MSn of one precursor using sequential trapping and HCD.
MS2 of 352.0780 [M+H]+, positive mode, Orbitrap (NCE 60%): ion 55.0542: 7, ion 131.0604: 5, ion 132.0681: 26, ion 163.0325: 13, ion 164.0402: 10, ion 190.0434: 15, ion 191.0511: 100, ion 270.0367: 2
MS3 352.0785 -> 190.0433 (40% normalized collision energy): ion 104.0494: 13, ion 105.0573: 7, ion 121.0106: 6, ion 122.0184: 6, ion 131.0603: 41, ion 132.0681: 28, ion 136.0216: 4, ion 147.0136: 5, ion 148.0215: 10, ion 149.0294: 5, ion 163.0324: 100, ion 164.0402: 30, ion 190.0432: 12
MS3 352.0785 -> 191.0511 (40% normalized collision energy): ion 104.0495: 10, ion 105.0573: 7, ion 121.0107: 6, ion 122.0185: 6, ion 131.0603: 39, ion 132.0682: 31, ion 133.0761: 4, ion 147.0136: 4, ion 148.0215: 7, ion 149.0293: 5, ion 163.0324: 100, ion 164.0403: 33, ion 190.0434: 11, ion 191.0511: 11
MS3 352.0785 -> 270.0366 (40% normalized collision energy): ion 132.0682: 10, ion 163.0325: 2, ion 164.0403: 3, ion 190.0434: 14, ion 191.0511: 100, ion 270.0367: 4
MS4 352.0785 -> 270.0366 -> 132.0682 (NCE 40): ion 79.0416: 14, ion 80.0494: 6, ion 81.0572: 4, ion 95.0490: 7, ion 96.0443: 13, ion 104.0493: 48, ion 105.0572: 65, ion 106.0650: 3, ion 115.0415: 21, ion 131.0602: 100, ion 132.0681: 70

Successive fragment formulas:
C15H18N3O3S2+ -(C6H10O3S)-> C9H8N3S+
C15H18N3O3S2+ -(C6H9O3S)-> C9H9N3S+
C15H18N3O3S2+ -(C5H6O)-> C10H12N3O2S2+
Question: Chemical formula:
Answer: C15H17N3O3S2
Question: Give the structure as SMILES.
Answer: C=CCCC(=O)Nc1nc(-c2ccc(NS(C)(=O)=O)cc2)cs1
